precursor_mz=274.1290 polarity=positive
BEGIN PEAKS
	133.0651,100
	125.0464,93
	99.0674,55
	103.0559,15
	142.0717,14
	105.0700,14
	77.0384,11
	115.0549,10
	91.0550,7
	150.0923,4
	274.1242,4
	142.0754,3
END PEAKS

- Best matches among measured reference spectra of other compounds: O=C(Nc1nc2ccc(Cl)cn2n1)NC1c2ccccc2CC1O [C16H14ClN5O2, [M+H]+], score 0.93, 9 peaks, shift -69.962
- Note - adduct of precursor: [M+H]+
- Provide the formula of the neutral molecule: C13H15N5O2
- Signature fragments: 91.0550 = benzyl/tropylium, 77.0384 = phenyl
- SMILES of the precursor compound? O=C(Nc1ncnn1C)NC1c2ccccc2CC1O
- MS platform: Bruker timsTOF Pro 2
- Collision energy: stepped 20/40/60 eV
- Collision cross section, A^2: 157.6
